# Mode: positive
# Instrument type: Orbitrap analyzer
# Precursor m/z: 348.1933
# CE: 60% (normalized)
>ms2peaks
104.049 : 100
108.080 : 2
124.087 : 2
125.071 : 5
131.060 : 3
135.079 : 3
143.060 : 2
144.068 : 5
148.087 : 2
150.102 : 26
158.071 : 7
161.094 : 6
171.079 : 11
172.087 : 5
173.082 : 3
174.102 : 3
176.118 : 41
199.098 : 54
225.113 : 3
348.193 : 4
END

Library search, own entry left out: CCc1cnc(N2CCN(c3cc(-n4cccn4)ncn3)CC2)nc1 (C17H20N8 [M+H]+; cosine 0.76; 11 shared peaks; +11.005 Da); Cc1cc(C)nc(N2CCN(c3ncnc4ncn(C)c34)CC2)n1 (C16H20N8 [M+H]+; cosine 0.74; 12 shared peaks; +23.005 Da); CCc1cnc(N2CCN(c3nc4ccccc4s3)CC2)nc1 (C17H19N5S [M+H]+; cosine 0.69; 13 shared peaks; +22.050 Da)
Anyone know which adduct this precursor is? [M+H]+
Determine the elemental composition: C19H21N7
Which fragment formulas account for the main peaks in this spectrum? 199.098 C11H11N4+; 176.118 C10H14N3+; 161.094 C9H11N3+; 158.071 C9H8N3+; 150.102 C8H12N3+
Key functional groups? pyridine; piperazine; pyrimidine
Give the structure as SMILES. CCc1cnc(N2CCN(c3ccc(-c4ccncc4)nn3)CC2)nc1
